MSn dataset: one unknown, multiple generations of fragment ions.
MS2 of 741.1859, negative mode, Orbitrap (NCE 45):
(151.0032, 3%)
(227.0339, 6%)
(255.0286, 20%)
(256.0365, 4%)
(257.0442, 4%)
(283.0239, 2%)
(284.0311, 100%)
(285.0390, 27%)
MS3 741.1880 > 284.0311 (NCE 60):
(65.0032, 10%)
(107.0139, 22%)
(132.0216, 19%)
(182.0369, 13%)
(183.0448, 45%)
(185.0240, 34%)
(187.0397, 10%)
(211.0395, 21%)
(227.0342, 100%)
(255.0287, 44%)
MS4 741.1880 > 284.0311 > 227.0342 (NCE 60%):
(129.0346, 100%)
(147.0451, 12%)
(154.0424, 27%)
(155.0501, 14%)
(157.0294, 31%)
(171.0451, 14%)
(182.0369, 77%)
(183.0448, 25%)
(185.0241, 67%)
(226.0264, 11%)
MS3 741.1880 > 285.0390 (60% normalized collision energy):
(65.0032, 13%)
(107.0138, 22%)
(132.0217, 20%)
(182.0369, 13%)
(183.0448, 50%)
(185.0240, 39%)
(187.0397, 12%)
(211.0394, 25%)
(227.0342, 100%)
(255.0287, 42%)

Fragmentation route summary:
C32H37O20- -(C17H29O14)-> C15H8O6-
C32H37O20- -(C17H28O14)-> C15H9O6-
Question: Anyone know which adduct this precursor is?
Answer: [M-H]-
Question: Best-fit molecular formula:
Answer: C32H38O20
Question: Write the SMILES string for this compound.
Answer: O=c1c(OC2OC(CO)C(O)C(OC3OC(CO)C(O)C(O)C3OC3OCC(O)C(O)C3O)C2O)c(-c2ccc(O)cc2)oc2cc(O)cc(O)c12
